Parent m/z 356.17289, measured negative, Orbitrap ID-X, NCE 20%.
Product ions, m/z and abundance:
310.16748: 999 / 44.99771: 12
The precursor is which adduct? [M+HCOO]-
Monoisotopic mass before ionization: 311.1746
What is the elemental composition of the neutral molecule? C17H21N5O
Give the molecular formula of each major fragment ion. 310.16748 C17H20N5O-
Canonical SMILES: OC1CC(Cn2cccn2)CC1NCc1cccc2cn[nH]c12
